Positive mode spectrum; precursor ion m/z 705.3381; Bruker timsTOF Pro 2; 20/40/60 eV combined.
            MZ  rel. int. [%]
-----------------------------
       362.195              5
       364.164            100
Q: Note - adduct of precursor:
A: [2M+Na]+
Q: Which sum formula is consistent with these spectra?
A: C19H23N3O3
